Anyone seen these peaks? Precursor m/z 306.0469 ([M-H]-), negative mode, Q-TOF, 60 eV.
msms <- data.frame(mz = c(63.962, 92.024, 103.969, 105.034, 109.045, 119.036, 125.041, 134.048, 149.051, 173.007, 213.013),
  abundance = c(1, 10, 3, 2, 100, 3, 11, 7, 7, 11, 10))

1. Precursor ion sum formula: C12H9FN5O2S-
2. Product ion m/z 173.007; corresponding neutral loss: C5H3N5
3. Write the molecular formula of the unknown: C12H10FN5O2S
4. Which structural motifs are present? aniline nitrogen; sulfonamide; benzene ring; pyrimidine; aryl fluoride
5. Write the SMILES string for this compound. Cc1cc(S(=O)(=O)Nc2nc3ncccn3n2)ccc1F
